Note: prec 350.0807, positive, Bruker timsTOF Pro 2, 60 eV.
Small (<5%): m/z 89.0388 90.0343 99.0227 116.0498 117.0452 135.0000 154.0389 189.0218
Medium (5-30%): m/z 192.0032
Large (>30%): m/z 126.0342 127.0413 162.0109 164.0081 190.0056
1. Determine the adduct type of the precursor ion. [M+H]+
2. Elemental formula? C18H12ClN5O
3. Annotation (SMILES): O=C(Nc1ccc(-c2nnc[nH]2)cc1)c1ccc(Cl)c2cccnc12
